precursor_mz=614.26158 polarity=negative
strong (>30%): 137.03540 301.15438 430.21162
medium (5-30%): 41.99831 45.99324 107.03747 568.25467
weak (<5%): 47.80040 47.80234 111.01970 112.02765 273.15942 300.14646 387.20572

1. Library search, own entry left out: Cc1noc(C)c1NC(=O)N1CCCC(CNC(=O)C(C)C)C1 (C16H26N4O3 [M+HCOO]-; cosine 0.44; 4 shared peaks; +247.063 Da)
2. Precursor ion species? [M+HCOO]-
3. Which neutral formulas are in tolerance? C32H35N5O5 (-0.8 ppm), C21H36F4N9O3P (+3.3 ppm), C22H38F3N7O5S (+4.7 ppm); 189 CHNOPSFCl formulas within 5 ppm
4. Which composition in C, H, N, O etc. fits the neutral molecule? C32H35N5O5
5. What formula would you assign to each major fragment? 568.25467 C32H34N5O5-, 430.21162 C26H28N3O3-, 301.15438 C17H21N2O3-, 137.03540 C6H5N2O2-, 107.03747 C6H5NO-, 45.99324 NO2-, 41.99831 CNO-
6. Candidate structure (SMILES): COc1ccc(C2(CNC(=O)C(Cc3c[nH]c4ccccc34)NC(=O)Nc3ccc([N+](=O)[O-])cc3)CCCCC2)cc1
7. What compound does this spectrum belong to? ML-18
8. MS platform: Orbitrap ID-X, MSn scans merged into one pseudo-MS2
9. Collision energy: merged NCE 15/20/40/60
